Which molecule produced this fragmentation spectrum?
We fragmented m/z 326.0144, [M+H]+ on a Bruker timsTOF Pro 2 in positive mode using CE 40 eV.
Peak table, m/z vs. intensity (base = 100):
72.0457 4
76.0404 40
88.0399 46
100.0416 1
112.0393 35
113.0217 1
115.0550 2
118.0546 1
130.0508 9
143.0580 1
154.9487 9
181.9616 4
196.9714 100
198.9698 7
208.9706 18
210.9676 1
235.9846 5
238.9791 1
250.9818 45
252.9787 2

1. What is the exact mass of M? 325.0062
2. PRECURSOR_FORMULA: C12H13BrN3O3+
3. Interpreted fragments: 250.9818 C10H8BrN2O+; 208.9706 C8H6BrN2+; 196.9714 C7H6BrN2+; 88.0399 C3H6NO2+; 76.0404 C2H6NO2+
4. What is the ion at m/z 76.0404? C2H6NO2+
5. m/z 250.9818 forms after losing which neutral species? C2H5NO2
6. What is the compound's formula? C12H12BrN3O3
7. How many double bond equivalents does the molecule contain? 8
8. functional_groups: amide; alcohol; benzene ring; aryl bromide
9. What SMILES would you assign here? O=C(CO)NCCc1nc(-c2cccc(Br)c2)no1
